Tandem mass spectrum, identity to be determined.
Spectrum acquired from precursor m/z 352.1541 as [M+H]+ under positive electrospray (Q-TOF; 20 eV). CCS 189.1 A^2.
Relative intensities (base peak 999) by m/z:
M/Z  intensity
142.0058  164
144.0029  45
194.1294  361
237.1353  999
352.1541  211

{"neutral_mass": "351.1462", "formula": "C16H22ClN5O2", "rdbe": "8", "smiles": "C1CCCC(NC(=O)c2cc(Cl)cn2C)C1Cc1n[nH]c(=O)n1C"}
